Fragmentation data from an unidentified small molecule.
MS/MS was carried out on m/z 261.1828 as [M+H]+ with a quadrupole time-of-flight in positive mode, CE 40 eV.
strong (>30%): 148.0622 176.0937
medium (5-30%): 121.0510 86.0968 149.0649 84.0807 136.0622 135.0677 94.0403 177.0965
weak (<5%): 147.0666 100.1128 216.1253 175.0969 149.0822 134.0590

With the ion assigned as [M+H]+, the free molecule has mass 261.1828 - 1.0073 = 260.1755.
Mass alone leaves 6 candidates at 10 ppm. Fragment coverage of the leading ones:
C10H21FN6O -2.2 ppm, 14%
C13H20N6 +2.2 ppm, 93%
C12H25ClN4 -4.8 ppm, 30%
C12H24N2O4 +7.4 ppm, 89%
C17H24O2 -8.1 ppm, 2%
Record: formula C13H20N6; mass accuracy +2.2 ppm; RDBE 7; chosen by fragment support.
Observed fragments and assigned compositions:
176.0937 C8H10N5+, loss of C5H11N
148.0622 C6H6N5+, loss of C7H15N
147.0666 C7H7N4+, loss of C6H14N2
136.0622 C5H6N5+, loss of C8H15N
121.0510 C5H5N4+, loss of C8H16N2
100.1128 C6H14N+, loss of C7H7N5
86.0968 C5H12N+, loss of C8H9N5
84.0807 C5H10N+, loss of C8H11N5
Substructures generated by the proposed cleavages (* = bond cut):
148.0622 *CN(*)c1nccn2cnnc12
136.0622 *N(*)c1nccn2cnnc12
121.0510 *c1nccn2cnnc12
Formula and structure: C13H20N6; n1ncn2ccnc(N3CCCN(CC)CC3C)c12
Closely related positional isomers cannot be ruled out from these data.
